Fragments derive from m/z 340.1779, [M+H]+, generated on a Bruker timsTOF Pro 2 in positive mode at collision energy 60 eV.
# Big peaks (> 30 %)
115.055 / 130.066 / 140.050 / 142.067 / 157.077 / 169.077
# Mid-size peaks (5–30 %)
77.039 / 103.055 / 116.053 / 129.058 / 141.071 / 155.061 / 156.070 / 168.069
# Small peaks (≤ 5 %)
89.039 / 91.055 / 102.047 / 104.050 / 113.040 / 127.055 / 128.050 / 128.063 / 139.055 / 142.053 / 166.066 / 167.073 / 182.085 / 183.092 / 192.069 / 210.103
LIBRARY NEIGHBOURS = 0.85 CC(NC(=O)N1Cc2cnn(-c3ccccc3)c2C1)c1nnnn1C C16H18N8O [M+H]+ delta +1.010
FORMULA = C18H21N5O2
DIAGNOSTIC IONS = 77.039 = phenyl
GROUPS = amide; tertiary amine; nitrile; benzene ring; morpholine; pyrazole
SMILES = N#CCCn1cc(CN2CCOC(C(N)=O)C2)c(-c2ccccc2)n1
